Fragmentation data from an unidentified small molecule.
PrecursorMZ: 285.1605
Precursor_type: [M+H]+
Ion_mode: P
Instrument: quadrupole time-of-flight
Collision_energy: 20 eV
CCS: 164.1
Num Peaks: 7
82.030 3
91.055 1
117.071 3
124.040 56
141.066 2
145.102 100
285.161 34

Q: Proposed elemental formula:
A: C17H20N2O2
Q: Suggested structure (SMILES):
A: Cc1noc(C)c1C(=O)NCC1CCCc2ccccc21
